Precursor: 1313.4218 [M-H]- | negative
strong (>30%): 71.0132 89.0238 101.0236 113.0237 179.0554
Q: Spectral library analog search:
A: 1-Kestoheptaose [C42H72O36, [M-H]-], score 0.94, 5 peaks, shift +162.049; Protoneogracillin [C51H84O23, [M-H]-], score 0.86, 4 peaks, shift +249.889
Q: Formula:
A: C48H82O41
Q: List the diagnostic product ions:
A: 113.0237 = hexuronic-acid or hexose ring fragment
Q: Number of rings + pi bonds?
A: 8
Q: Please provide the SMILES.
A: OCC1OC(OC2(COC3(COC4(COC5(COC6(COC7(COC8(CO)OC(CO)C(O)C8O)OC(CO)C(O)C7O)OC(CO)C(O)C6O)OC(CO)C(O)C5O)OC(CO)C(O)C4O)OC(CO)C(O)C3O)OC(CO)C(O)C2O)C(O)C(O)C1O
Q: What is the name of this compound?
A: Fructo-oligosaccharide DP8/GF7
Q: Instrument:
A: Orbitrap ID-X
Q: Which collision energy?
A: stepped or merged NCE 20/45/60
